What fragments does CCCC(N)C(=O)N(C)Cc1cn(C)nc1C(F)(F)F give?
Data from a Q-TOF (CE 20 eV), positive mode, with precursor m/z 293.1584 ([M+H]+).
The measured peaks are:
72.081(7) "C4H10N+"
163.048(100) "C6H6F3N2+"
194.090(23) "C7H11F3N3+"
234.122(14) "C10H15F3N3+"
293.159(8) "C12H20F3N4O+"
